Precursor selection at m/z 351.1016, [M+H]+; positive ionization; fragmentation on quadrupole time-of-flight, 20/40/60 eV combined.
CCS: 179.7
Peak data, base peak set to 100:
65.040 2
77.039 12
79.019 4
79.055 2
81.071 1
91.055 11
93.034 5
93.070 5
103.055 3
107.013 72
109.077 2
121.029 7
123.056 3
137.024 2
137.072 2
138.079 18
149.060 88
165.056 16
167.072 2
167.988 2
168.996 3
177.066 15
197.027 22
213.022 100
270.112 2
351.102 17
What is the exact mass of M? 350.0936. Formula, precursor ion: C16H19N2O5S+. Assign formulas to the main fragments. 213.022 C9H9O4S+; 197.027 C9H9O3S+; 149.060 C9H9O2+; 138.079 C7H10N2O+; 107.013 C6H3O2+. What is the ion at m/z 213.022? C9H9O4S+. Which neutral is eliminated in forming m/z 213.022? C7H10N2O. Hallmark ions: 77.039 = phenyl. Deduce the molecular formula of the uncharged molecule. C16H18N2O5S. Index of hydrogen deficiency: 9. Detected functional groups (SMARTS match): sulfonamide, benzene ring. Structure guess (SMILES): N(c1c(C)noc1C1CC1)S(=O)(=O)c1ccc2c(c1)OCCCO2.
